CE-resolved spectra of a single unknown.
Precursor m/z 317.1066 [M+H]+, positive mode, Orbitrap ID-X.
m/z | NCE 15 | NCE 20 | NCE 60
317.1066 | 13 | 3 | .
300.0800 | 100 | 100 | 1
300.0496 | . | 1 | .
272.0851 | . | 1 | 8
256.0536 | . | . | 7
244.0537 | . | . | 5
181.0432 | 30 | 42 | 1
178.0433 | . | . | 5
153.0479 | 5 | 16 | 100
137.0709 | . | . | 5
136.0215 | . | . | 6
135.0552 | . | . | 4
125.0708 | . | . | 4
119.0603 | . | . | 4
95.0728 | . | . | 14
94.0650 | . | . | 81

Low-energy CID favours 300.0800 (C15H14N3O2S+), whereas high-energy CID favours 153.0479 (C7H9N2S+).
1. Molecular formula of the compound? C15H16N4O2S
2. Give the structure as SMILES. C(#N)c1c(NC(=O)CSc2nc(C)cc(C)n2)oc(C)c1C
